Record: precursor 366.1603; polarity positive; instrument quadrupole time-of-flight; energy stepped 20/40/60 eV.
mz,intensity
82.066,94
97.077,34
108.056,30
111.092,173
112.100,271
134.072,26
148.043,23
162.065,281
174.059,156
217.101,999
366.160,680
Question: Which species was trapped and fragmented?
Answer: [M+H]+
Question: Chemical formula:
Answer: C16H23N5O3S
Question: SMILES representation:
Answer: Cn1cc(-c2cc(CN3CCCN(S(=O)(=O)C4CC4)CC3)on2)cn1
